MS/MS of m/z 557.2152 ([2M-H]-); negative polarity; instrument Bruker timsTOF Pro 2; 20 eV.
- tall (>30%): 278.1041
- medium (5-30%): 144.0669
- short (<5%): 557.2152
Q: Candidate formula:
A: C14H17NO5
Q: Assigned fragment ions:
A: 278.1041 C14H16NO5-, 144.0669 C6H10NO3-
Q: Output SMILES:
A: O=C(O)CC1COCCN1C(=O)Cc1ccc(O)cc1
